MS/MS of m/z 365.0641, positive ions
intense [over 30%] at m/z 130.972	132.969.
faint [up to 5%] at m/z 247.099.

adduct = [M+H]+
neutral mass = 364.0561
candidate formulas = C12H17Cl2F3N2O3 (0.0 ppm), C16H14ClFN4OS (+2.0 ppm), C14H5FN10O2 (-3.5 ppm), C9H8F4N10S (-6.0 ppm); 157 CHNOPSFCl formulas within 10 ppm
formula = C16H14ClFN4OS
fragments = 130.972 C5H4ClS+
smiles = Cc1nc(C(=O)N(C)Cc2ccc(Cl)s2)nn1-c1ccc(F)cc1
instrument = Bruker timsTOF Pro 2
collision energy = 20 eV
ccs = 182.3
